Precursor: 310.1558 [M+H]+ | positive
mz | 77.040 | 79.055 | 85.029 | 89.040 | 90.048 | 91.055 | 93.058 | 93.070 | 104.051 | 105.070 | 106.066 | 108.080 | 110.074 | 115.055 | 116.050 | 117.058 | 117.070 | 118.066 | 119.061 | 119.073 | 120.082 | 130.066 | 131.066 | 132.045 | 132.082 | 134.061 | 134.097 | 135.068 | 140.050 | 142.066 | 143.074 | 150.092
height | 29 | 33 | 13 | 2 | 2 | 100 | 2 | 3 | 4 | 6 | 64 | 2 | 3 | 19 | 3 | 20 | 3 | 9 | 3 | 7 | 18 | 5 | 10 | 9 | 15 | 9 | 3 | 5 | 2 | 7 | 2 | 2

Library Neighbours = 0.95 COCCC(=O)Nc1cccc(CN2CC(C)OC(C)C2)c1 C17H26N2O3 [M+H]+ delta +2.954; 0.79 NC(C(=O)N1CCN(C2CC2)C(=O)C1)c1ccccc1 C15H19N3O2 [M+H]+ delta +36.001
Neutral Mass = 309.1477
Formula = C18H19N3O2
Fragments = 117.058 C8H7N+, 106.066 C7H8N+, 91.055 C7H7+, 79.055 C6H7+, 77.040 C6H5+
Diagnostic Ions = 91.055 = benzyl/tropylium, 77.040 = phenyl
Smiles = COCCC(=O)Nc1cccc(Cn2cnc3ccccc32)c1
Instrument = Bruker timsTOF Pro 2
Collision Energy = 60 eV
Ccs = 177.2
